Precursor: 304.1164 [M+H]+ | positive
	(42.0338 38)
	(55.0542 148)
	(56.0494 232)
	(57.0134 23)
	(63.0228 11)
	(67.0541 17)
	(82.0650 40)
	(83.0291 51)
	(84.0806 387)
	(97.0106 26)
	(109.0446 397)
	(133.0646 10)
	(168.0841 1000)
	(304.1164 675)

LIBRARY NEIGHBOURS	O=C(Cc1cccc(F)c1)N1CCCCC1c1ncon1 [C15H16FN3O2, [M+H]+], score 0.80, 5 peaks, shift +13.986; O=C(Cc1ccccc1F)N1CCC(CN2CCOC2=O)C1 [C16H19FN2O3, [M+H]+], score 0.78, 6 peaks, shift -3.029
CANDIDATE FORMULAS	C17H18FNOS (-0.6 ppm), C10H22ClNO7 (+2.1 ppm), C9H22NO8P (+2.7 ppm), C14H16F3NO3 (+3.0 ppm), C14H19F2NO2S (-4.4 ppm); 19 CHNOPSFCl formulas within 5 ppm
FORMULA	C17H18FNOS
FRAGMENTS	168.0841 C9H14NS+; 109.0446 C7H6F+; 84.0806 C5H10N+; 56.0494 C3H6N+; 55.0542 C4H7+
DIAGNOSTIC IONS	109.0446 = fluorobenzyl, 84.0806 = tetrahydropyridinium (piperidine type)
SMILES	C1CN(C(=O)Cc2ccc(F)cc2)CCC1c1ccsc1
INSTRUMENT	Orbitrap ID-X, MSn scans merged into one pseudo-MS2
COLLISION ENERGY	NCE 20/30/40/60 merged
